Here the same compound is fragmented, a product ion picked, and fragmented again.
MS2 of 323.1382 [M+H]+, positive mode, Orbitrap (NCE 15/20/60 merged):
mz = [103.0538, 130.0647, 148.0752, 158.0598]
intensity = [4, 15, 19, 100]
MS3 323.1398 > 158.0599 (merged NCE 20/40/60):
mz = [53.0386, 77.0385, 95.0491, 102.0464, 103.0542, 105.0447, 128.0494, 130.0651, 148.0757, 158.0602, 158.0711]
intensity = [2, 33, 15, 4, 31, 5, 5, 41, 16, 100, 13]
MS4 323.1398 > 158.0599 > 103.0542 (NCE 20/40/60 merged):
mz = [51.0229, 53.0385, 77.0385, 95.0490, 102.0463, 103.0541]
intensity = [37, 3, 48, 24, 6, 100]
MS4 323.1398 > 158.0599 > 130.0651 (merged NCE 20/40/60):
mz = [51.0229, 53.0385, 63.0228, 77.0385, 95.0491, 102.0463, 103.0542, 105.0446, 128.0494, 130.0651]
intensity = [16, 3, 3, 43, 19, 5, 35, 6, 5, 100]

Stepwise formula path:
C19H19N2O3+ -(C9H11NO2)-> C10H8NO+ -(C2HNO)-> C8H7+
C19H19N2O3+ -(C9H11NO2)-> C10H8NO+ -(CO)-> C9H8N+
1. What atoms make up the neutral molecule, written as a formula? C19H18N2O3
2. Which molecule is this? EiM08-36796
3. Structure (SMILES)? Cn1ccc2cc(C(=O)NC(Cc3ccccc3)C(=O)O)ccc21
